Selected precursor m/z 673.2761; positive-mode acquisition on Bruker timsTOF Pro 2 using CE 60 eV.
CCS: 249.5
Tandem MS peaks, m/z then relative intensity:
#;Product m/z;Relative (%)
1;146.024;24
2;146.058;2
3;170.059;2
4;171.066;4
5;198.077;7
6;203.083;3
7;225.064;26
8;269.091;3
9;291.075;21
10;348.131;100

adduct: [2M+Na]+
formula: C18H19N3O3
name: N-[2-(cyclopropylcarbamoyl)phenyl]-4,5,6,7-tetrahydro-1,2-benzoxazole-3-carboxamide
smiles: O=C(NC1CC1)c1ccccc1NC(=O)c1noc2c1CCCC2
